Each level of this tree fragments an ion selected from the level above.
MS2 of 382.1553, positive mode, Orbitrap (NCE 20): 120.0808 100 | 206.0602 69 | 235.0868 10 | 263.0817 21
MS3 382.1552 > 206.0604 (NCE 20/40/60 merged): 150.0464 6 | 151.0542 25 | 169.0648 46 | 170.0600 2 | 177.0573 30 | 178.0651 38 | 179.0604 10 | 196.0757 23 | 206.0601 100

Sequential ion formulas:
C24H20N3O2+ -(C10H12N2O)-> C14H8NO+
{"adduct": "[M+H]+", "formula": "C24H19N3O2", "smiles": "N#Cc1ccccc1-c1ccccc1C(=O)NCC(=O)N1CCc2ccccc21", "name": "2'-cyano-N-[2-(2,3-dihydro-1H-indol-1-yl)-2-oxoethyl]-[1,1'-biphenyl]-2-carboxamide"}
